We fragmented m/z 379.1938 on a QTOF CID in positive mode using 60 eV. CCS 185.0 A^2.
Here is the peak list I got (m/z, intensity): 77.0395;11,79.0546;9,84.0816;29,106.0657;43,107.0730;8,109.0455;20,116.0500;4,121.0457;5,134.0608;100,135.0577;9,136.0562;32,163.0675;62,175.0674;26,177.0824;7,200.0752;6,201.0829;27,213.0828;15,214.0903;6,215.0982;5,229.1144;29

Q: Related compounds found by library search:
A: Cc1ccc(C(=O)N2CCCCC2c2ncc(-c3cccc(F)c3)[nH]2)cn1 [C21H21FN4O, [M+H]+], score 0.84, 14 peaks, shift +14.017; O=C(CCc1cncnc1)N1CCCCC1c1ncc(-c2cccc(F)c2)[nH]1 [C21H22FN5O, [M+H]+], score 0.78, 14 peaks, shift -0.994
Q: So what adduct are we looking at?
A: [M+H]+
Q: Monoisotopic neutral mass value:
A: 378.1856
Q: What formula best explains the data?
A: C22H23FN4O
Q: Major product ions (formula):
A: 163.0675 C9H8FN2+, 134.0608 C8H8NO+, 106.0657 C7H8N+
Q: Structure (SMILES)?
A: Cc1ccc(CC(=O)N2CCCCC2c2ncc(-c3cccc(F)c3)[nH]2)cn1
Q: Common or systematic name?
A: 1-{2-[5-(3-fluorophenyl)-1H-imidazol-2-yl]piperidin-1-yl}-2-(6-methylpyridin-3-yl)ethan-1-one
